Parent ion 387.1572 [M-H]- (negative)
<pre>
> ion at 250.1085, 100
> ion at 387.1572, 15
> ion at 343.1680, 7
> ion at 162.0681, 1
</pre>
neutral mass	388.1634
formula	C20H24N2O6
neutral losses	CO2 (carbon dioxide) to 343.1680
smiles	COc1cc2c(cc1OC)C(CC(=O)O)N(C(=O)Cc1c(C)noc1C)CC2
name	2-{2-[2-(3,5-dimethyl-1,2-oxazol-4-yl)acetyl]-6,7-dimethoxy-1,2,3,4-tetrahydroisoquinolin-1-yl}acetic acid
instrument	Bruker timsTOF Pro 2
collision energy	20 eV
ccs	193.9
